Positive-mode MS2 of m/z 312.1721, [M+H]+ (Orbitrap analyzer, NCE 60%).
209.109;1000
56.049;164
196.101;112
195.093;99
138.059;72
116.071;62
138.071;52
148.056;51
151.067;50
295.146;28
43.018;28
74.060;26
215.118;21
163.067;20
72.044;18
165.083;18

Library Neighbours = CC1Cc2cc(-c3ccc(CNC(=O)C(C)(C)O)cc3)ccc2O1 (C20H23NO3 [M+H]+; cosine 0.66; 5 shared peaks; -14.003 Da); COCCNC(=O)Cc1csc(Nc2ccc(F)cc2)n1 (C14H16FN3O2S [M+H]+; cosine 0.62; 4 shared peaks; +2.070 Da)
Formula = C15H22FN3O3
Precursor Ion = C15H23FN3O3+
Rdbe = 6
Groups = amide, alcohol, primary amine, aniline nitrogen, benzene ring, morpholine, aryl fluoride
Name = BL6BV7F8EG
Smiles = c1c(N(CC(O)CN)C(C)=O)ccc(N2CCOCC2)c1F
